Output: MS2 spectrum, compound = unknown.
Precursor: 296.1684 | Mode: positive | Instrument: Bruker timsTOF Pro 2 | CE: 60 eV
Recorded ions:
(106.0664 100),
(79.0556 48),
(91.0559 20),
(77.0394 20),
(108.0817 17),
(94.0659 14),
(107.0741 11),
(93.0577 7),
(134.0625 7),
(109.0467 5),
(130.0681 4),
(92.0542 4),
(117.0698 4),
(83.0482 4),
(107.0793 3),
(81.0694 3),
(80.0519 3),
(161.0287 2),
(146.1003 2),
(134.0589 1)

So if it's [M+H]+, the molecule itself is 296.1684 - 1.0073 = 295.1611 Da.
Accurate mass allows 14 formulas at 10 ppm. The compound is C16H25NO2S (+1.8 ppm, 5 rings plus double bonds).
Sub-formulas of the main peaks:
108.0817 C7H10N+, loss of C9H16O2S
107.0741 C7H9N+, loss of C9H17O2S
106.0664 C7H8N+, loss of C9H18O2S
94.0659 C6H8N+, loss of C10H18O2S
91.0559 C4H11S+, loss of C12H15NO2
79.0556 C6H7+, loss of C10H19NO2S
77.0394 C6H5+, loss of C10H21NO2S; phenyl
Fragment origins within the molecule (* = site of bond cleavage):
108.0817 *Cc1cccc(N*)c1
107.0741 *Cc1cccc(N*)c1
106.0664 *Cc1cccc(N*)c1
94.0659 *Nc1cccc(*)c1
Annotated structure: 3-methyl-N-{3-[(2-methylpropane-2-sulfinyl)methyl]phenyl}butanamide (C16H25NO2S), CC(C)CC(=O)Nc1cccc(CS(=O)C(C)(C)C)c1
